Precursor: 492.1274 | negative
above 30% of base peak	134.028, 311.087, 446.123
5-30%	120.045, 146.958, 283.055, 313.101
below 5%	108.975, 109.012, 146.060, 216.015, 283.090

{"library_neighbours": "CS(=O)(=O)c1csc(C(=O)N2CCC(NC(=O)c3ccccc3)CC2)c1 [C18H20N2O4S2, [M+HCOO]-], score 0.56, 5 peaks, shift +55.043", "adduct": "[M+HCOO]-", "candidate_formulas": "C21H25N3O4S2 (+1.2 ppm), C14H26ClF4NO8 (+2.0 ppm), C11H23F6N7OS2 (-4.0 ppm), C15H20F6N5O2P (+7.4 ppm); 249 CHNOPSFCl formulas within 10 ppm", "formula": "C21H25N3O4S2", "fragments": "446.123 C21H24N3O4S2-; 313.101 C17H17N2O2S-; 311.087 C17H15N2O2S-; 134.028 C4H8NO2S-; 120.045 C7H6NO-", "neutral_losses": "CH2O2 (formic acid from the adduct) to 446.123", "smiles": "C1CC(NC(=O)c2ccccc2)CCN1C(=O)c1sccc1S(=O)(=O)N1CCCC1", "instrument": "Bruker timsTOF Pro 2", "collision_energy": "40 eV", "ccs": "211.2"}
